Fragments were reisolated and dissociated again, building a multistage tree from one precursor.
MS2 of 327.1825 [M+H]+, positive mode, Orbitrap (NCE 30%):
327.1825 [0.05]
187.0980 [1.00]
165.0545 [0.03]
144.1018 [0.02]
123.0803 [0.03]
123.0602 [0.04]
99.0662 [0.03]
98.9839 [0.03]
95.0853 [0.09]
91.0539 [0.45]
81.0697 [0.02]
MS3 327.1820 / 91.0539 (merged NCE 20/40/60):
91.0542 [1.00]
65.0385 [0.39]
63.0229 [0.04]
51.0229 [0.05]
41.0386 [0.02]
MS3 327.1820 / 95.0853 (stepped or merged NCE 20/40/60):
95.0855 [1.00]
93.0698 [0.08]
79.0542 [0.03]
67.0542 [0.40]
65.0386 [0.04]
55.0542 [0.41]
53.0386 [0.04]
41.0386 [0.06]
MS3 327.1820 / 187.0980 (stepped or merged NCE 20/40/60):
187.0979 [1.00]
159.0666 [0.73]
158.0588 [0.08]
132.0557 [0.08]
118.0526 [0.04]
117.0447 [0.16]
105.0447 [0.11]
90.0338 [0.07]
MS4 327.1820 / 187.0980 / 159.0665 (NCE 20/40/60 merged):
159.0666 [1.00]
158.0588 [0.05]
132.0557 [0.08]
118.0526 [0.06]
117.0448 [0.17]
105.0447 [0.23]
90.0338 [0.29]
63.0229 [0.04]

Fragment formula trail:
C18H23N4O2+, minus C11H16N4O2 gives C7H7+
C18H23N4O2+, minus C11H12N4O2 gives C7H11+
C18H23N4O2+, minus C8H12O2 gives C10H11N4+, minus C2H4 gives C8H7N4+
Formula: C18H22N4O2
Smiles: CCn1c(NC(=O)CCC2CCOCC2)nc2cc(C#N)ccc21
